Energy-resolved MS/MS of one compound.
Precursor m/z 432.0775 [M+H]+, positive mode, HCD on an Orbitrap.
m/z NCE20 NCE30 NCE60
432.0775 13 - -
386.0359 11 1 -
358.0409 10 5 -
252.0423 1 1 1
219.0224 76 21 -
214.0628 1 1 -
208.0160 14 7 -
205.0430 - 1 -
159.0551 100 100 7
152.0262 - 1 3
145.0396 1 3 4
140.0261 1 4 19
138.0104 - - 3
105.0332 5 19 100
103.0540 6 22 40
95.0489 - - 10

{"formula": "C20H18ClN3O4S", "smiles": "CCOC(=O)CN(C(=O)CSc1nnc(-c2ccccc2)o1)c1ccc(Cl)cc1"}
